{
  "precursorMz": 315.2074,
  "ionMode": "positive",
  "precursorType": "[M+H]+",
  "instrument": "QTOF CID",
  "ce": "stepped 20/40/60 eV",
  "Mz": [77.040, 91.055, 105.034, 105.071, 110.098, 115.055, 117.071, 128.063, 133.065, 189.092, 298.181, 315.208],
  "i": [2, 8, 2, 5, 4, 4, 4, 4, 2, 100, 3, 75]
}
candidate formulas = C12H26N8S (0.0 ppm), C16H27FN2O3 (-1.4 ppm), C19H26N2O2 (+2.2 ppm), C14H24F2N6 (-9.3 ppm), C17H25F3N2 (+10.0 ppm); 18 CHNOPSFCl formulas within 10 ppm
formula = C19H26N2O2
precursor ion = C19H27N2O2+
groups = amide; primary amine; benzene ring
smiles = NC1CC(NC(=O)c2ccc(C3CCOCC3)cc2)C12CCC2
